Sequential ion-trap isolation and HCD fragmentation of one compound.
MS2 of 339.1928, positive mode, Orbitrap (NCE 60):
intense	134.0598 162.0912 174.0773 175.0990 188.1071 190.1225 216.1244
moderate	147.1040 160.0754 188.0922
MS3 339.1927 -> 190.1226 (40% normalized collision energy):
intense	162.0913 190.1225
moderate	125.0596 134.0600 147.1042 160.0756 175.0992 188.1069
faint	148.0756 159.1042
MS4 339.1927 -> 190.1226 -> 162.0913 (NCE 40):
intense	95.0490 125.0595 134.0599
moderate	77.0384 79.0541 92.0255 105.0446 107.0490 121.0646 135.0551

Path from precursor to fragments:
C18H23N6O+ -(C6H7N5)-> C12H16NO+ -(C2H4)-> C10H12NO+
- What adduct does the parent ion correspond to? [M+H]+
- What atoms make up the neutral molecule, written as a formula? C18H22N6O
- Any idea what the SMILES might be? COc1cccc(N2CCCC(Nc3ncnc4c3cnn4C)C2)c1
- Identified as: 1-(3-methoxyphenyl)-N-{1-methyl-1H-pyrazolo[3,4-d]pyrimidin-4-yl}piperidin-3-amine
